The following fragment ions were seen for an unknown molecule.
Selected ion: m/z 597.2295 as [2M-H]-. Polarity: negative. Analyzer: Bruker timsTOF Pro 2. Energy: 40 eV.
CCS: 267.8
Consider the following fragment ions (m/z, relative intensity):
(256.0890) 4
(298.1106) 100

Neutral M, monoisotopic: 299.1182. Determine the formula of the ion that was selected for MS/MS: C30H27F2N10O2-. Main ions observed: 298.1106 C15H13FN5O-, 256.0890 C14H11FN3O-. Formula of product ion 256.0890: C14H11FN3O-. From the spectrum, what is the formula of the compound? C15H14FN5O. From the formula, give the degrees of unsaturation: 11. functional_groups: aniline nitrogen, nitrile, benzene ring, pyrrolidine, pyrimidine, aryl fluoride. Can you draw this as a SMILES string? N#Cc1ccc(N2CCC(c3cc(O)nc(N)n3)C2)c(F)c1.
